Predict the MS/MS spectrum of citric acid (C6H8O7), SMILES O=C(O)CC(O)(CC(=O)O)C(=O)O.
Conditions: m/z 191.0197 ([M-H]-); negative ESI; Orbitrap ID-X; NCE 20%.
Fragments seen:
mz,intensity
111.008,999
87.008,359
85.029,232
191.019,157
129.019,78
57.034,36
173.008,29
